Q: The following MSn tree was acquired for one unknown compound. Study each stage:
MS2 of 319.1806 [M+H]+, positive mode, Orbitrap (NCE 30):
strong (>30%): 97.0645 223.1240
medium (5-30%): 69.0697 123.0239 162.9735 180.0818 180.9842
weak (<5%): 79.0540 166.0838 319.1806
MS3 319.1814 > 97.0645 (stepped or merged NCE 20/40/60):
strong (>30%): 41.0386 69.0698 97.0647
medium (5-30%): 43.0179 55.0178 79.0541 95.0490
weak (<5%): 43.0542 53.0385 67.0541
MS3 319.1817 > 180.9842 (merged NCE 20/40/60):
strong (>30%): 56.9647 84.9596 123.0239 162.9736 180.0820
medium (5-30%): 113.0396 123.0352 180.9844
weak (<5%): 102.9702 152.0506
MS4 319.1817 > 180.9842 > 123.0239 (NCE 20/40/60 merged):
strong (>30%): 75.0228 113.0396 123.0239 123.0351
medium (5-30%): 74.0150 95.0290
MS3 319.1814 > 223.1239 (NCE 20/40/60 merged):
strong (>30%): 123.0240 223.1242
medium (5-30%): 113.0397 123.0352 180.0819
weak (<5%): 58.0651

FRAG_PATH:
C18H24FN2O2+ -(C12H15FN2O)-> C6H9O+
C18H24FN2O2+ -(C6H8O)-> C12H16FN2O+
{"formula": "C18H23FN2O2", "smiles": "c1(C(=O)N2CCCN(C(=O)C3CC3(C)C)CC2)ccc(F)cc1"}
